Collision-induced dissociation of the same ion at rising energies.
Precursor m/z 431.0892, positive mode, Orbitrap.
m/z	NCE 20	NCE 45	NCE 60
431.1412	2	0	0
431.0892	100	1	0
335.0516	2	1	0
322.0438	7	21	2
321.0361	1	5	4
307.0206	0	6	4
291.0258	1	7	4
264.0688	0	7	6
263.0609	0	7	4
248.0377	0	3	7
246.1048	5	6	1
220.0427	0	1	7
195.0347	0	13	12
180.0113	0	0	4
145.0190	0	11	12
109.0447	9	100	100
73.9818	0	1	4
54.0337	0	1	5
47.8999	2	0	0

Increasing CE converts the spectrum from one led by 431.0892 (C21H20FN2O3S2+) to one led by 109.0447 (C7H6F+).
Precursor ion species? [M+H]+. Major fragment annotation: 322.0438 C14H14N2O3S2+, 109.0447 C7H6F+. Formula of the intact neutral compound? C21H19FN2O3S2. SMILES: COc1ccc(-n2c(SCc3ccccc3F)nc3c(c2=O)SCC3)cc1OC.
